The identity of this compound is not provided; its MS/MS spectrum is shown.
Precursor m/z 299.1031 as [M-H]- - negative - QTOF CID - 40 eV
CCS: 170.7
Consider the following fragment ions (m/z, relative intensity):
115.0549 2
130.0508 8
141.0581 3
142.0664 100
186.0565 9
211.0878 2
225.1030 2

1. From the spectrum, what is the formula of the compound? C16H16N2O4
2. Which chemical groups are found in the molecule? carboxylic acid; amide; benzene ring; morpholine
3. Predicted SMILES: O=C(O)C1COCCN1C(=O)c1ccc(-c2ccccc2)[nH]1
